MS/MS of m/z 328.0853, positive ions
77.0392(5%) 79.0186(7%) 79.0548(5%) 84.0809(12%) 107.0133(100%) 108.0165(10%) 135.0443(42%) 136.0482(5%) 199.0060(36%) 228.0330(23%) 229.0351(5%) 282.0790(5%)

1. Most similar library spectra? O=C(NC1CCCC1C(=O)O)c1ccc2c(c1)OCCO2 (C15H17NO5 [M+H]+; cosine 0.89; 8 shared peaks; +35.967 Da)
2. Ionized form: [M+H]+
3. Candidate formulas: C14H17NO6S (+1.1 ppm), C14H15ClFN3O3 (-1.8 ppm), C7H14F5N5O2S (-2.5 ppm), C15H19ClNO3P (-3.3 ppm), C13H7F2N9 (-3.7 ppm); 73 CHNOPSFCl formulas within 10 ppm
4. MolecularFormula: C14H17NO6S
5. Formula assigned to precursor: C14H18NO6S+
6. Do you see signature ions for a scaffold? 77.0392 = phenyl
7. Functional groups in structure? carboxylic acid; sulfonamide; benzene ring
8. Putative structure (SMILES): O=C(O)CN(C1CCC1)S(=O)(=O)c1cccc2c1OCCO2
9. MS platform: Bruker timsTOF Pro 2
10. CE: stepped 20/40/60 eV
11. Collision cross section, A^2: 162.3
